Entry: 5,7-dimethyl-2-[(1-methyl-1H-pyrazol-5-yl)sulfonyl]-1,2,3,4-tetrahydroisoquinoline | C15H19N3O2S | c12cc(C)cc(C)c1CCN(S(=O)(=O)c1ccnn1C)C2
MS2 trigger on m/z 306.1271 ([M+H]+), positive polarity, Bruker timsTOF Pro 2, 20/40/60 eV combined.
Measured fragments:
abundant, above 30% of base peak | 83.061 [C4H7N2+],133.102 [C10H13+],306.127 [C15H20N3O2S+]
less abundant, 5-30% | 81.045 [C4H5N2+],82.053 [C4H6N2+],105.070 [C8H9+],130.065 [C9H8N+],131.084 [C10H11+],144.082 [C10H10N+],145.089 [C10H11N+],146.097 [C10H12N+],147.023,160.112 [C11H14N+],174.034
low abundance, below 5% | 91.055 [C7H7+],95.061,115.055 [C9H7+],117.070 [C9H9+],132.092 [C10H12+],158.097 [C11H12N+]
Collision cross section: 170.3
